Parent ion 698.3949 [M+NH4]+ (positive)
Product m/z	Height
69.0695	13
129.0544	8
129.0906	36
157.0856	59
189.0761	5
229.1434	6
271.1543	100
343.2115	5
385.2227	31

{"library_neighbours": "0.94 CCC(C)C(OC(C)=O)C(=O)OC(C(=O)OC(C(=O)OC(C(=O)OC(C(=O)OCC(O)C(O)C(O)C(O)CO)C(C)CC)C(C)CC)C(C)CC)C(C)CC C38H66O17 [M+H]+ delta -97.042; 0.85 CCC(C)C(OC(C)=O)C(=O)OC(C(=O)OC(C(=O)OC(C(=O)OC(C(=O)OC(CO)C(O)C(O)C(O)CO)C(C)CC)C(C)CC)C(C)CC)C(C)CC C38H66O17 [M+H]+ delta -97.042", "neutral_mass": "680.3619", "formula": "C32H56O15", "class": "Depsipeptides", "smiles": "CCC(C)C(OC(C)=O)C(=O)OC(C(=O)OC(C(=O)OC(C(=O)OCC(O)C(O)C(O)C(O)CO)C(C)CC)C(C)CC)C(C)CC", "instrument": "Orbitrap ID-X", "collision_energy": "NCE 20"}
